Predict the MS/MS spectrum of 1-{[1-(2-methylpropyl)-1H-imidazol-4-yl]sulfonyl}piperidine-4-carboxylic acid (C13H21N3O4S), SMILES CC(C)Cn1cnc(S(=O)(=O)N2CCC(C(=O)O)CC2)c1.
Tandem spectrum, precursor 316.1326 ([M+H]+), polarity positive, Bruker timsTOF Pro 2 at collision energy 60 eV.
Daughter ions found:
68.051 (6) 80.050 (8) 81.058 (5) 82.066 (65) 84.082 (25) 87.002 (7) 94.066 (7) 96.082 (14) 107.061 (10) 114.997 (7) 123.092 (9) 130.992 (100) 149.002 (5) 160.019 (11) 187.055 (36)
Collision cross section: 171.8
